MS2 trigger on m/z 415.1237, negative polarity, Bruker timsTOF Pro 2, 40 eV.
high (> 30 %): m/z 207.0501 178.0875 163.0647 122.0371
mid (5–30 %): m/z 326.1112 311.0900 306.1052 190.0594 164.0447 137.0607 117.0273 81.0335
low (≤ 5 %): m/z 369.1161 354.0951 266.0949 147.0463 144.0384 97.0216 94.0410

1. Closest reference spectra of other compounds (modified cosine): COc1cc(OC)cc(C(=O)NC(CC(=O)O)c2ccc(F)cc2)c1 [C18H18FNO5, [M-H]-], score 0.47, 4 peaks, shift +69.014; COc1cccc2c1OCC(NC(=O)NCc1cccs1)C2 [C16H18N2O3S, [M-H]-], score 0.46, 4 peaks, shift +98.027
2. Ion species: [M+HCOO]-
3. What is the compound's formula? C16H17F3N4O3
4. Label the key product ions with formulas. 326.1112 C15H15F3N3O2-, 306.1052 C15H14F2N3O2-, 207.0501 C6H6F3N4O-, 178.0875 C10H12NO2-, 164.0447 C5H5F3N3-, 137.0607 C8H9O2-, 94.0410 C4H4N3-, 81.0335 C5H5O-
5. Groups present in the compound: methoxy, urea, benzene ring, pyrazole, trifluoromethyl
6. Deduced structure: COc1cccc2c1OCC(NC(=O)Nc1cnn(CC(F)(F)F)c1)C2
